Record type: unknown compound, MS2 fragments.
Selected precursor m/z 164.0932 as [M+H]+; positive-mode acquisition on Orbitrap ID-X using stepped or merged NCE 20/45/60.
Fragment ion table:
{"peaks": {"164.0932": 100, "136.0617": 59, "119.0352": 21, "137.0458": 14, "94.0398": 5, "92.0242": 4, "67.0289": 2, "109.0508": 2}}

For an [M+H]+ ion, the uncharged species has mass 164.0932 - 1.0073 = 163.0859 Da.
Within 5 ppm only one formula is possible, C7H9N5, with an error of +0.8 ppm and RDBE 6.
With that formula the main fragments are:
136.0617 C5H6N5+, loss of ethylene (C2H4); protonated adenine
119.0352 C5H3N4+, loss of C2H7N
These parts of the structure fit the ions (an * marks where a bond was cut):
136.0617 *n1cnc2c(N)ncnc21
119.0352 *c1ncnc2c1ncn2*
Output: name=9-Ethyladenine; formula=C7H9N5; smiles=CCn1cnc2c(N)ncnc21
Compound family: Organoheterocyclic compounds > Imidazopyrimidines > Purines and purine derivatives
